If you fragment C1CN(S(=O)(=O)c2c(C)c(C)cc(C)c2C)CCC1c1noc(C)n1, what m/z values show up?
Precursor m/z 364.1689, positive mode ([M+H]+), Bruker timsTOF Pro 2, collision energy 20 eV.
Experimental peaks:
m/z 82.065: 3 = C5H8N+, m/z 108.068: 4 = C6H8N2+, m/z 112.022: 5, m/z 124.087: 6 = C6H10N3+, m/z 133.102: 100 = C10H13+, m/z 161.108: 2, m/z 166.098: 24 = C8H12N3O+, m/z 197.064: 2 = C10H13O2S+, m/z 230.060: 17 = C8H12N3O3S+, m/z 322.159: 13 = C16H24N3O2S+, m/z 364.169: 73 = C18H26N3O3S+.
CCS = 181.0
